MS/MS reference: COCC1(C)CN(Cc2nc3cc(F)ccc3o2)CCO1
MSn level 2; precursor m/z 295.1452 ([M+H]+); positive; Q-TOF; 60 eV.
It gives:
INTENSE (>30%): 95.030, 122.041, 150.036
MODERATE (5-30%): 82.066, 83.074, 86.061, 96.081, 98.060, 100.076, 102.034, 113.084, 120.025
